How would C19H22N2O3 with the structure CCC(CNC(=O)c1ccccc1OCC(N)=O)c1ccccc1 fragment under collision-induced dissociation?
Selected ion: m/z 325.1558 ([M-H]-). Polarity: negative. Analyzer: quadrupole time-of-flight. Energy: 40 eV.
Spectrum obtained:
- Mid-size peaks (5 to 30%): 175.0507 [C9H7N2O2-] / 267.1502 [C17H19N2O-] / 268.1349 [C17H18NO2-]
- Big peaks (over 30%): 92.0506 [C6H6N-] / 117.0459 / 135.0565 / 136.0412 [C7H6NO2-] / 145.0410 [C8H5N2O-]
